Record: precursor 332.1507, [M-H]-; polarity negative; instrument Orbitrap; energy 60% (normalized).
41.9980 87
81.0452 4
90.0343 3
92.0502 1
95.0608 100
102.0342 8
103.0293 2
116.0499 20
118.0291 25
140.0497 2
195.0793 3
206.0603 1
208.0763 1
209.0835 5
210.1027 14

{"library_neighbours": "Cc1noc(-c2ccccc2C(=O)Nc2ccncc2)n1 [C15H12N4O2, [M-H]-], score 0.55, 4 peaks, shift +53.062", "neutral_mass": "333.1590", "formula": "C19H19N5O", "precursor_ion": "C19H18N5O-", "fragments": "210.1027 C13H12N3-; 195.0793 C12H9N3-; 118.0291 C7H4NO-; 116.0499 C8H6N-; 102.0342 C7H4N-; 95.0608 C5H7N2-; 81.0452 C4H5N2-; 41.9980 CNO-", "groups": "amide; benzene ring; pyridine; pyrazole", "smiles": "Cc1cc(C)n(Cc2cccc(C(=O)NN=Cc3cccnc3)c2)n1"}
